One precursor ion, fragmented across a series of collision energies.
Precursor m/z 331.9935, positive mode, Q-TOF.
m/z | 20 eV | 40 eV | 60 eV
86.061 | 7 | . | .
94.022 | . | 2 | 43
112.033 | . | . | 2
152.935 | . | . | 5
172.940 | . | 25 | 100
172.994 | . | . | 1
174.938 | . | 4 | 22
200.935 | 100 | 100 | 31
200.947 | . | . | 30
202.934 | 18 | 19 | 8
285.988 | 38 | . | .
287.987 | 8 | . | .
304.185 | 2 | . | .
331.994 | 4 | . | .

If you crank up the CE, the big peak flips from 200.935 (C7H3BrFO+) to 172.940 (C6H3BrF+).
What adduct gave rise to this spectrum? [M+H]+. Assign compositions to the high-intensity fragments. 285.988 C11H10BrFNO2+, 200.935 C7H3BrFO+, 172.940 C6H3BrF+, 94.022 C6H3F+. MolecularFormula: C12H11BrFNO4. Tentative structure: O=C(O)C1COCCN1C(=O)c1cc(F)ccc1Br.
